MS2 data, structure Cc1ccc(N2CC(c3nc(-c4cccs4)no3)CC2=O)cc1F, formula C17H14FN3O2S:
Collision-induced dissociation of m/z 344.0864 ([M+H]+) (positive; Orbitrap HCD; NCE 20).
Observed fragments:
125.0167: 10 [C5H5N2S+] / 138.0713: 53 [C8H9FN+] /
150.0349: 4 [C8H5FNO+] / 192.0818: 100 [C11H11FNO+] /
207.0221: 2 [C9H7N2O2S+] / 218.0614: 4 /
220.0770: 21 / 238.0875: 5 /
344.0859: 40 [C17H15FN3O2S+]
